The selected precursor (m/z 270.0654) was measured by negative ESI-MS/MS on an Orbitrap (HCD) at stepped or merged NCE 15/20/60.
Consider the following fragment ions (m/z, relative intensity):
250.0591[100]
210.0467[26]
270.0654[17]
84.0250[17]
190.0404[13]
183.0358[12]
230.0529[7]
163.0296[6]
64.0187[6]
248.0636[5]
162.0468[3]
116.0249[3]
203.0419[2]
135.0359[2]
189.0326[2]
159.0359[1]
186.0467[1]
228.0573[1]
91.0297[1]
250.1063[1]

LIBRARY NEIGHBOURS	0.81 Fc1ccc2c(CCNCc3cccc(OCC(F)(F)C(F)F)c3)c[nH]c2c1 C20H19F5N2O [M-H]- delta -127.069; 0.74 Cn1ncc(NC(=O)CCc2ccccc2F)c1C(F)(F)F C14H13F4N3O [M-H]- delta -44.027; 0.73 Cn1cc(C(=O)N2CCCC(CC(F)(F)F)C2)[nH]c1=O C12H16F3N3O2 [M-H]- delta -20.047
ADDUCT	[M-H]-
CANDIDATE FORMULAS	C8H17NO7S (+0.4 ppm), C10H6FN9 (-1.3 ppm), C12H9F4N3 (-2.2 ppm), C8H15ClFN3O4 (-3.1 ppm); 14 CHNOPSFCl formulas within 5 ppm
FORMULA	C12H9F4N3
FRAGMENTS	250.0591 C12H7F3N3-, 210.0467 C12H5FN3-, 84.0250 C4H3FN-
RDBE	8
SMILES	Fc1ccc2ncnc(NC3CC3C(F)(F)F)c2c1
NAME	6-fluoro-N-[(1R,2R)-2-(trifluoromethyl)cyclopropyl]quinazolin-4-amine
